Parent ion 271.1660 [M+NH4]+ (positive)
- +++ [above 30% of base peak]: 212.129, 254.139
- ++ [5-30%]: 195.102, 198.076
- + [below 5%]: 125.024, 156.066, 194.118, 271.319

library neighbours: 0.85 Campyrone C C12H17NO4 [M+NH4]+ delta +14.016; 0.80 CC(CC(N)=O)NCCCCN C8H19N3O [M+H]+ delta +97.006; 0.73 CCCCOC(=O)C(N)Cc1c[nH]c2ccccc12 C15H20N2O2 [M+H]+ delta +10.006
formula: C13H19NO4
precursor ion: C13H23N2O4+
neutral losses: H3N (ammonia from the adduct) to 254.139
np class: Polyketides; Cyclic polyketides
groups: amide; methoxy
smiles: C(C)(CC)C(NC(C)=O)c1cc(OC)cc(=O)o1
name: Campyrone A
instrument: Orbitrap ID-X
collision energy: NCE 15
